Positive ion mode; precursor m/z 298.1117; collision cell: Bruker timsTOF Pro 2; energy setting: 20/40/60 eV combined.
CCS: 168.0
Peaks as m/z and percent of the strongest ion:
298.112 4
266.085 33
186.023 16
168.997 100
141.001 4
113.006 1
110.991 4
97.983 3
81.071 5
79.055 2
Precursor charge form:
[M+H]+
What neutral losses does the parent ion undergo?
CH4O (methanol) to 266.085
Predicted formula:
C14H19NO4S
Please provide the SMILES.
C1(OC)CCCCC1NC(=O)c1ccc(C(=O)OC)s1
